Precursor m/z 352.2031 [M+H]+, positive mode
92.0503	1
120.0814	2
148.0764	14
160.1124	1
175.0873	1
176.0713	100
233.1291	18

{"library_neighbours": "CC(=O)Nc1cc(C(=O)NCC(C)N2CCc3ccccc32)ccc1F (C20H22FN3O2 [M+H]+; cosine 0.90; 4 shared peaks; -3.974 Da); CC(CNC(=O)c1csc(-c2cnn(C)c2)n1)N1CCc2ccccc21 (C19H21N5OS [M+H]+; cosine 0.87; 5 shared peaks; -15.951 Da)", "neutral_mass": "351.1947", "candidate_formulas": "C21H25N3O2 (+3.3 ppm), C13H26F5N3O2 (+3.7 ppm), C11H23F2N9O2 (+4.4 ppm), C26H25N (-8.2 ppm); 30 CHNOPSFCl formulas within 10 ppm", "formula": "C21H25N3O2", "fragments": "233.1291 C13H17N2O2+, 176.0713 C10H10NO2+, 148.0764 C9H10NO+", "smiles": "CCC(=O)Nc1cccc(C(=O)NCC(C)N2CCc3ccccc32)c1", "instrument": "Bruker timsTOF Pro 2", "collision_energy": "40 eV"}
